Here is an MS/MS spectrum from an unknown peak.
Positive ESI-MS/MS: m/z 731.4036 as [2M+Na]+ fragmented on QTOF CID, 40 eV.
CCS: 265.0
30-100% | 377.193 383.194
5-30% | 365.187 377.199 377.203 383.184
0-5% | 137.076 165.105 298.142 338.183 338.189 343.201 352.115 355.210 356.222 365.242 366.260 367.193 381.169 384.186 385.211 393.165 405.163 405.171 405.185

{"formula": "C20H26N4O2", "smiles": "CCc1nn(C)c(CC)c1CC(=O)N1Cc2ccccc2CC1C(N)=O"}
